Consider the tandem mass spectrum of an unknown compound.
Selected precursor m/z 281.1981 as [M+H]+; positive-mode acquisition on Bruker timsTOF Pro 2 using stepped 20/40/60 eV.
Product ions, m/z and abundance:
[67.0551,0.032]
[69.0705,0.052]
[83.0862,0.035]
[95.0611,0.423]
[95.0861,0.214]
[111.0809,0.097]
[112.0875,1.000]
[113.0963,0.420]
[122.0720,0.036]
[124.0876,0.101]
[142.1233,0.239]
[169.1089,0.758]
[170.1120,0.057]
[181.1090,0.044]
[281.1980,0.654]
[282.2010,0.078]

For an [M+H]+ ion, the uncharged species has mass 281.1981 - 1.0073 = 280.1908 Da.
Candidates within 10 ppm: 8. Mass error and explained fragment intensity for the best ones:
C11H25FN4O3 -0.9 ppm, 38%
C12H29N2O3P -2.7 ppm, 75%
C14H24N4O2 +3.2 ppm, 96%
C9H25ClN8 +6.3 ppm, 22%
C9H22F2N8 -9.7 ppm, 58%
Record: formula C14H24N4O2; mass accuracy +3.2 ppm; RDBE 5; chosen by fragment support.
Candidate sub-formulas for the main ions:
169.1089 C7H13N4O+, loss of C7H12O
142.1233 C8H16NO+, loss of C6H9N3O
113.0963 C7H13O+, loss of C7H12N4O
112.0875 C5H10N3+, loss of C9H15NO2
95.0611 C5H7N2+, loss of C9H18N2O2
Answer: C14H24N4O2, Cc1n[nH]c(C)c1NC(=O)CNC(C)C1CCOCC1
